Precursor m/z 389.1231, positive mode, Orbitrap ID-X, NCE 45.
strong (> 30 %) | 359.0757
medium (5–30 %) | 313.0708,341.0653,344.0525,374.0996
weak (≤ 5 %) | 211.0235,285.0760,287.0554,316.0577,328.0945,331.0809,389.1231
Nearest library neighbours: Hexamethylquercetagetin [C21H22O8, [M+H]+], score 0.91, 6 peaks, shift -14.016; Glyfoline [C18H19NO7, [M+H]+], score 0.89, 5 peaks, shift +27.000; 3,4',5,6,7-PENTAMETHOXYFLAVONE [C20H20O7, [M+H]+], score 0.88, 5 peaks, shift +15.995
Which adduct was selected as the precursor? [M+H]+
Identify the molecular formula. C20H20O8
Which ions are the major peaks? 359.0757 C18H15O8+, 341.0653 C18H13O7+, 313.0708 C17H13O6+
So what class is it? Flavonoids
What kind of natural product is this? Shikimates and Phenylpropanoids / Flavonoids / Flavones
Suggested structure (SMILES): COc1ccc(-c2cc(=O)c3c(OC)c(OC)c(OC)c(OC)c3o2)cc1O
Exam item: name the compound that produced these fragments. 3'-Demethylnobiletin
Usual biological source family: Rutaceae
